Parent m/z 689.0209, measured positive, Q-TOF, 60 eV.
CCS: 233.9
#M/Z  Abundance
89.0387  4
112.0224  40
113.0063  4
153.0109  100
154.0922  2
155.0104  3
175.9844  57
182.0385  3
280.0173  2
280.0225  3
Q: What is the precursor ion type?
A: [2M+H]+
Q: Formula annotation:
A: C13H13ClN2O3S2
Q: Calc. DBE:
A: 8
Q: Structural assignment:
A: Cc1ccc(C(=O)NCc2ccc(S(N)(=O)=O)s2)c(Cl)c1
